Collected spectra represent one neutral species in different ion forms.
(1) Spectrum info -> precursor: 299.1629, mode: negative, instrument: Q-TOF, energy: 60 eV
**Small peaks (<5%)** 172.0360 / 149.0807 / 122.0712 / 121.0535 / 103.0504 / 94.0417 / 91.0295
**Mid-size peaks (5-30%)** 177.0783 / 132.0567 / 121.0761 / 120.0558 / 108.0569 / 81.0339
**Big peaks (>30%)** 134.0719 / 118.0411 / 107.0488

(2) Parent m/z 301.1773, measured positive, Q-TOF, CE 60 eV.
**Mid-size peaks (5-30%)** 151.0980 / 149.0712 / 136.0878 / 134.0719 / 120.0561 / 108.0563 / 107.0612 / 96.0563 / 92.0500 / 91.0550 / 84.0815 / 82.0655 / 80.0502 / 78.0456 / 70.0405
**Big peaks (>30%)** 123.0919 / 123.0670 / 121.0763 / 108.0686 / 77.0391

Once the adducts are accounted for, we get 300.1702 from 299.1629 as [M-H]-; 300.1700 from 301.1773 as [M+H]+.
{"formula": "C15H20N6O", "fragments": "from the [M-H]- precursor, 177.0783 C8H9N4O-, 134.0719 C7H8N3-, 132.0567 C7H6N3-, 118.0411 C6H4N3-, 81.0339 C5H5O-", "smiles": "C(C)c1nnc(C)cc1C(=O)N1CCCCC1c1nc[nH]n1"}
